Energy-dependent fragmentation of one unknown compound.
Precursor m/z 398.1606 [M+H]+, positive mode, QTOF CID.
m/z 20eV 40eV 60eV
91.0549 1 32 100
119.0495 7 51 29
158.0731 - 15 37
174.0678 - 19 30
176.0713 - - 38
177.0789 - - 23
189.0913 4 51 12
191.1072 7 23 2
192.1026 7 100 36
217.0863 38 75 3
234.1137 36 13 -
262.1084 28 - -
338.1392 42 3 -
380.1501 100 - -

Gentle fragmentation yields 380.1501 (C22H22NO5+) as the main ion, while stronger fragmentation makes 91.0549 (C7H7+) the main ion.
FORMULA: C22H23NO6
NAME: 2-[2-(2,3-dihydro-1-benzofuran-2-carbonyl)-6,7-dimethoxy-1,2,3,4-tetrahydroisoquinolin-1-yl]acetic acid
SMILES: COc1cc2c(cc1OC)C(CC(=O)O)N(C(=O)C1Cc3ccccc3O1)CC2
